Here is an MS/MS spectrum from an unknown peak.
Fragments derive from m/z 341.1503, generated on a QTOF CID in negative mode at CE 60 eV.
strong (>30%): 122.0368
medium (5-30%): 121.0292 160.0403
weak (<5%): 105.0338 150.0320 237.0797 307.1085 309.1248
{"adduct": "[M-H]-", "neutral_mass": "342.1580", "precursor_ion": "C19H21N2O4-", "fragments": "160.0403 C9H6NO2-; 122.0368 C7H6O2-; 121.0292 C7H5O2-", "formula": "C19H22N2O4", "rdbe": "10", "groups": "amide, phenol, methoxy, benzene ring", "smiles": "COc1cc(C)cc(C(=O)NCc2ccc(C(=O)N(C)C)cc2)c1O", "name": "N-{[4-(dimethylcarbamoyl)phenyl]methyl}-2-hydroxy-3-methoxy-5-methylbenzamide"}
